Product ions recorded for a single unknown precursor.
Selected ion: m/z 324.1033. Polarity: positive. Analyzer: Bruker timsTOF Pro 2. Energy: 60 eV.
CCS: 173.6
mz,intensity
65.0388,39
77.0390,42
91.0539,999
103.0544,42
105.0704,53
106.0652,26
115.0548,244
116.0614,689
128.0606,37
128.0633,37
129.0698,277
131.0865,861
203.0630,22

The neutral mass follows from [M+Na]+ as 324.1033 - 22.9892 = 301.1141 Da.
Of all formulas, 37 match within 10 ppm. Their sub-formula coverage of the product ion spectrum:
C15H13F2N5 +0.6 ppm, 100%
C10H19N7S2 -0.9 ppm, 100%
C17H19NO2S +1.4 ppm, 99%
C12H14F3N5O -3.2 ppm, 100%
C12H20ClN5S +4.3 ppm, 100%
Coverage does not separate C17H19NO2S from C15H13F2N5; the formula is C17H19NO2S (+1.4 ppm, RDBE 9).
The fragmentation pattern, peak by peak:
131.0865 C10H11+, loss of C7H8NNaO2S
129.0698 C10H9+, loss of C7H10NNaO2S
116.0614 C9H8+, loss of C8H11NNaO2S
105.0704 C8H9+, loss of C9H10NNaO2S
103.0544 C8H7+, loss of C9H12NNaO2S
91.0539 C7H7+, loss of C10H12NNaO2S; benzyl/tropylium
77.0390 C6H5+, loss of C11H14NNaO2S; phenyl
Q: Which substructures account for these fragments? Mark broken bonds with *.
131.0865 *C1CCc2cc(C)ccc21
129.0698 *C1CCc2cc(C)ccc21
116.0614 *c1ccc2c(c1)CCC2*
105.0704 *Cc1cc(C)ccc1*
Hence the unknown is Cc1ccc(S(=O)(=O)NC2CCc3cc(C)ccc32)cc1, corresponding to C17H19NO2S.
